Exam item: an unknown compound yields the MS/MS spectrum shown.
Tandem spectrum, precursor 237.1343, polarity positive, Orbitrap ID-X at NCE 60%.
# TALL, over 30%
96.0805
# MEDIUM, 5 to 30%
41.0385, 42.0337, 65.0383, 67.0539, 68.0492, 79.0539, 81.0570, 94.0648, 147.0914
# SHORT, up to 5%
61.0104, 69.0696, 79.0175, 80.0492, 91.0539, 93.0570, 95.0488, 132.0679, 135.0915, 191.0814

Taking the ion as [M+H]+, the neutral mass is 237.1343 - 1.0073 = 236.1270 Da.
Within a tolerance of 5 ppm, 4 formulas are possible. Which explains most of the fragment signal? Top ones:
C11H24OS2 +0.7 ppm, 5%
C11H16N4O2 -1.3 ppm, 99%
C6H17ClN8 +2.3 ppm, 68%
C10H20O6 +4.4 ppm, 5%
Note: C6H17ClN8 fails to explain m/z 147.0914, but C11H16N4O2 accounts for it as C9H11N2+.
Scoring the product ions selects C11H16N4O2 (mass error -1.3 ppm, RDBE 6).
Sub-formulas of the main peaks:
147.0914 C9H11N2+, loss of C2H6N2O2
96.0805 C6H10N+, loss of C5H7N3O2
94.0648 C6H8N+, loss of C5H9N3O2
81.0570 C5H7N+, loss of C6H10N3O2
67.0539 C5H7+, loss of C6H10N4O2
The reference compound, C1CNCCC12Cn1nc(C(N)=O)cc1CO2, has the formula C11H16N4O2.
